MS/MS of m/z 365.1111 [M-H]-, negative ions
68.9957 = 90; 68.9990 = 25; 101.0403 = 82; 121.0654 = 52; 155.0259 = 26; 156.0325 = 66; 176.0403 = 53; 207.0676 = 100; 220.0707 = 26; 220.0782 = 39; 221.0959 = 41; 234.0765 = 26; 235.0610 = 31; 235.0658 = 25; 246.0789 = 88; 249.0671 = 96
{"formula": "C18H17F3N2O3", "groups": "amide; methoxy; benzene ring; trifluoromethyl", "smiles": "COCc1ccc(C(=O)Nc2ccccc2C(=O)NCC(F)(F)F)cc1", "instrument": "Bruker timsTOF Pro 2", "collision_energy": "60 eV", "ccs": "183.0"}
